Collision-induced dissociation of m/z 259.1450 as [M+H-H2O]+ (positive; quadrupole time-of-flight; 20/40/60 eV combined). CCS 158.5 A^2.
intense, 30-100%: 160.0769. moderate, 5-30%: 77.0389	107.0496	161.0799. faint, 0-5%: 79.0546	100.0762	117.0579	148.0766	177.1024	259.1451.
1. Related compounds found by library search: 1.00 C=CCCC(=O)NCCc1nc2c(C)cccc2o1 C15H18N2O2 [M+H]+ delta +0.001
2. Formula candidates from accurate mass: C12H21FN2O4 (-0.9 ppm), C13H25O4P (-2.7 ppm), C15H20N2O3 (+3.2 ppm), C13H17FN6 (-5.7 ppm), C9H21N6O2P (+7.0 ppm); 15 CHNOPSFCl formulas within 10 ppm
3. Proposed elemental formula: C15H20N2O3
4. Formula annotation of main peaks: 160.0769 C10H10NO+; 148.0766 C9H10NO+; 117.0579 C8H7N+; 107.0496 C7H7O+; 79.0546 C6H7+; 77.0389 C6H5+
5. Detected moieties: amide; benzene ring
6. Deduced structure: CC(C)(C)NC(=O)CNC(=O)c1ccc2c(c1)COC2
